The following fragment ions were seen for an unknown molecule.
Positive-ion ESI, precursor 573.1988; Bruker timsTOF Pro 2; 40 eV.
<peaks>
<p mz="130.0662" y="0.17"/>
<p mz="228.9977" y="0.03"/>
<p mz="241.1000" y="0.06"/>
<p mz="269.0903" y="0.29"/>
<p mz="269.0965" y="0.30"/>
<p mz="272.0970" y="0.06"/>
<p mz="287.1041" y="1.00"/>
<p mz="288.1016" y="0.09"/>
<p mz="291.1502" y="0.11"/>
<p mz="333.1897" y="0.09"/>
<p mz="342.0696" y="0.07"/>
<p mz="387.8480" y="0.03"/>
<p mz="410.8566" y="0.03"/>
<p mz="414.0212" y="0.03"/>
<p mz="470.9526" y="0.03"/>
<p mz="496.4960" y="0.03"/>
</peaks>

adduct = [2M+H]+
fragments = 287.1041 C15H15N2O4+, 269.0903 C15H13N2O3+, 130.0662 C9H8N+
formula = C15H14N2O4
rdbe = 10
name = 2-{[(2-oxo-1,2-dihydroquinolin-4-yl)methyl]carbamoyl}cyclopropane-1-carboxylic acid
smiles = O=C(O)C1CC1C(=O)NCc1cc(=O)[nH]c2ccccc12
